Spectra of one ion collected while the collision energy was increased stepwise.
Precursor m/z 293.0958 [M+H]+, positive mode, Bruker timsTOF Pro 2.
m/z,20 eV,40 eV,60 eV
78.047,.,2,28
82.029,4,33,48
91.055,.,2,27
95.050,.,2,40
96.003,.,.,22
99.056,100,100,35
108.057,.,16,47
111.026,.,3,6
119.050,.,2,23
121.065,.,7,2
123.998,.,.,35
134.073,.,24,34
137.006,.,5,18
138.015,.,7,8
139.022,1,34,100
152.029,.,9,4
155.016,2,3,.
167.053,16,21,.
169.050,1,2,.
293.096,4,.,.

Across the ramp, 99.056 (C4H7N2O+) is the base peak at the low end and 139.022 (C7H7OS+) at the high end.
FORMULA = C14H16N2O3S
SMILES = COc1ccc(SC(C)C(=O)Nc2cc(C)no2)cc1
